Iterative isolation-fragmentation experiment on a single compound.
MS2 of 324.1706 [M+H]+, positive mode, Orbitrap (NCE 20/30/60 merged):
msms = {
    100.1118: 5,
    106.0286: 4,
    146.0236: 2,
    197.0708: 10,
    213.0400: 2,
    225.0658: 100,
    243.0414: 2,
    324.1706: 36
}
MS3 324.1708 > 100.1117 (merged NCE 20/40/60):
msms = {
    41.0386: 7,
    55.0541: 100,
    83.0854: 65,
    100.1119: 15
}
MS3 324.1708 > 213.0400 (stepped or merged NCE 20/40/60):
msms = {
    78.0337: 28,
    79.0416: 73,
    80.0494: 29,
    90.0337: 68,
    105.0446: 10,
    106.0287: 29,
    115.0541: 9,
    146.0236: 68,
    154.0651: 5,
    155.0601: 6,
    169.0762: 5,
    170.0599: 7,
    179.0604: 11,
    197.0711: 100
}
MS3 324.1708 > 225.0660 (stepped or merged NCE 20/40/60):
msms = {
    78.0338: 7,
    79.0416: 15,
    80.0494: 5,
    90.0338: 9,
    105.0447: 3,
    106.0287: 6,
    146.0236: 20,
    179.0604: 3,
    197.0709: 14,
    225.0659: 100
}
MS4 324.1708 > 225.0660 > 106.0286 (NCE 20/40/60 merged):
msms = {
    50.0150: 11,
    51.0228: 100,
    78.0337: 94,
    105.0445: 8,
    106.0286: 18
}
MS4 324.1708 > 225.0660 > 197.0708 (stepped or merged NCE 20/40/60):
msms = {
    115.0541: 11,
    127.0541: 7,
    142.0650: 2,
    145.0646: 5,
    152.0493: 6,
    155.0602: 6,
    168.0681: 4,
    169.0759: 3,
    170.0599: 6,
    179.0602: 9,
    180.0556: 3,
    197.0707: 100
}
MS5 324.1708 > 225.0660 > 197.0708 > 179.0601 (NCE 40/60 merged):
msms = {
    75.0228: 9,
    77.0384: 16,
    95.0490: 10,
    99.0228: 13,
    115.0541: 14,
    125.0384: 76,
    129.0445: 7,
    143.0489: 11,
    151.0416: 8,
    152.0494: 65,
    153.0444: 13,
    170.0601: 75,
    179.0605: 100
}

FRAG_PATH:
C19H22N3O2+ -(C13H8N2O2)-> C6H14N+
C19H22N3O2+ -(C6H13N)-> C13H9N2O2+ -(C7H5NO)-> C6H4NO+
C19H22N3O2+ -(C6H13N)-> C13H9N2O2+ -(CO)-> C12H9N2O+ -(H2O)-> C12H7N2+
Predicted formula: C19H21N3O2
Predicted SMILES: c1(NC(=O)c2ccncc2)ccccc1C(=O)NC1CCCCC1
Name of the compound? N-[2-(cyclohexylcarbamoyl)phenyl]pyridine-4-carboxamide
